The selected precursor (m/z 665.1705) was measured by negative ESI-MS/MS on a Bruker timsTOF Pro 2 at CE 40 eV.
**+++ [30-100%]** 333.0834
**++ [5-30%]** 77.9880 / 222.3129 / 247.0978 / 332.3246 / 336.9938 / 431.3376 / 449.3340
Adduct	[2M-H]-
Neutral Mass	333.0896
Formula	C14H15N5O3S
Smiles	CC1(NC(=O)c2ccc3c(c2)S(=O)(=O)Nc2ncnn2-3)CCC1
